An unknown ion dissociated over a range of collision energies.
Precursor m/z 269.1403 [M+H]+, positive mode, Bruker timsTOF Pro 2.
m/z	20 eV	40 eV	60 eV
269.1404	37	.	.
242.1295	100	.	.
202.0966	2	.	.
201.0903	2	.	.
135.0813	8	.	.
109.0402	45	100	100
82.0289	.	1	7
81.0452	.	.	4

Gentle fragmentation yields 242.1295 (C14H16N3O+) as the main ion, while stronger fragmentation makes 109.0402 (C5H5N2O+) the main ion.
{"fragments": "242.1295 C14H16N3O+, 109.0402 C5H5N2O+", "formula": "C15H16N4O", "smiles": "Cn1cc(C(=O)Nc2ccc(C(C)(C)C#N)cc2)cn1"}
